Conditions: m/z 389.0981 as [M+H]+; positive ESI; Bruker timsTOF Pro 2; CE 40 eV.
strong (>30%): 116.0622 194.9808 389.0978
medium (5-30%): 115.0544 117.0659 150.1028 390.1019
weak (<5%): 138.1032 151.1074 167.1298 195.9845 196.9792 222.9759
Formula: C18H21BrN4O
Smiles: O=C(NCc1nnc2n1CCCCC2)C1(c2ccccc2Br)CC1
Name: 1-(2-bromophenyl)-N-({5H,6H,7H,8H,9H-[1,2,4]triazolo[4,3-a]azepin-3-yl}methyl)cyclopropane-1-carboxamide
